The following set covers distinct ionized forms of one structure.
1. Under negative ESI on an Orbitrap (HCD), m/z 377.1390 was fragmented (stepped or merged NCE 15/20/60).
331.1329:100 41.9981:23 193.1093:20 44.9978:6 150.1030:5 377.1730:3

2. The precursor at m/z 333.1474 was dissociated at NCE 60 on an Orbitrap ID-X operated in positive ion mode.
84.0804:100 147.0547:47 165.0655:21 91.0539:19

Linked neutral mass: 332.1408 from 377.1390 as [M+HCOO]-, 332.1401 from 333.1474 as [M+H]+
1. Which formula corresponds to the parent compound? C17H21ClN4O
2. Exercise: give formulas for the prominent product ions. from the [M+HCOO]- precursor, 331.1329 C17H20ClN4O-; 193.1093 C9H13N4O-; 150.1030 C8H12N3-; 41.9981 CNO-
3. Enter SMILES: CN1CCCC1c1cc(C(=O)NCCc2ccc(Cl)cc2)n[nH]1
